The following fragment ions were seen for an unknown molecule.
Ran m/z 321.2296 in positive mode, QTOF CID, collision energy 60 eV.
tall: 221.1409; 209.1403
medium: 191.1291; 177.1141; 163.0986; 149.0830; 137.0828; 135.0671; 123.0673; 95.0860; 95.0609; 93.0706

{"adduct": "[M+H]+", "neutral_mass": "320.2212", "precursor_ion": "C17H29N4O2+", "fragments": "221.1409 C11H17N4O+; 209.1403 C10H17N4O+; 95.0860 C7H11+", "formula": "C17H28N4O2", "rdbe": "6", "groups": "alcohol, aniline nitrogen, piperidine, pyrimidine", "smiles": "OCC1CCCN(c2cc(NCC3(O)CCCCC3)ncn2)C1"}
